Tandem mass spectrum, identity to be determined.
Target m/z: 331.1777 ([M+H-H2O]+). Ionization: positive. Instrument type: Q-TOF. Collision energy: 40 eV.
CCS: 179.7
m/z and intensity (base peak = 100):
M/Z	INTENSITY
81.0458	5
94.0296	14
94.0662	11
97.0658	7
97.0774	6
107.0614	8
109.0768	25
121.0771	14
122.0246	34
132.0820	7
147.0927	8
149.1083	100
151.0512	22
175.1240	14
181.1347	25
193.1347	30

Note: [M+H-H2O]+ assumed; M = 331.1777 + 17.0033 = 348.1810 Da.
Within 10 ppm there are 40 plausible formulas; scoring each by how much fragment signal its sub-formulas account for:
C14H25FN4O5 +0.3 ppm, 98%
C15H29N2O5P -1.2 ppm, 98%
C17H24N4O4 +3.5 ppm, 98%
Parsimony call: C17H24N4O4 (+3.5 ppm, RDBE 8) beats C14H25FN4O5, which covers the fragments equally but needs more heteroatom kinds.
Taking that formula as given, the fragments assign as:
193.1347 C11H17N2O+, loss of C6H6N2O2
181.1347 C10H17N2O+, loss of C7H6N2O2
149.1083 C9H13N2+, loss of C8H10N2O3
122.0246 C6H4NO2+, loss of C11H19N3O
109.0768 C6H9N2+, loss of C11H14N2O3
Here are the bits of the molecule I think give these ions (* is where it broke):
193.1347 *N1CCCC(C(=O)N2CCCCC2)C1
Record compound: 1-methyl-5-[3-(piperidine-1-carbonyl)piperidine-1-carbonyl]-1H-pyrazole-4-carboxylic acid [C17H24N4O4] Cn1ncc(C(=O)O)c1C(=O)N1CCCC(C(=O)N2CCCCC2)C1
